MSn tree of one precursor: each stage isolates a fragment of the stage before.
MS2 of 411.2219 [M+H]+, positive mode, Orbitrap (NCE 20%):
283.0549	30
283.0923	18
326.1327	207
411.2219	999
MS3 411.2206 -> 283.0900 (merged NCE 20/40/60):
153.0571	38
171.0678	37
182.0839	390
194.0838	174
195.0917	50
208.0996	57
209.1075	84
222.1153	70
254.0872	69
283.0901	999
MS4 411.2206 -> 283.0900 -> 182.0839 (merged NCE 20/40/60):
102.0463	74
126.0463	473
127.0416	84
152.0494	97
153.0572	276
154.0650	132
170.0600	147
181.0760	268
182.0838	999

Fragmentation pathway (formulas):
C23H31N4OS+ -(C7H16N2)-> C16H15N2OS+ -(C4H5OS)-> C12H10N2+
Formula	C23H30N4OS
Smiles	O=C(NCCN1CCCCC1)c1ccc(-c2ccc(N3CCSCC3)nc2)cc1
Name	N-[2-(PIPERIDIN-1-YL)ETHYL]-4-[6-(THIOMORPHOLIN-4-YL)PYRIDIN-3-YL]BENZAMIDE
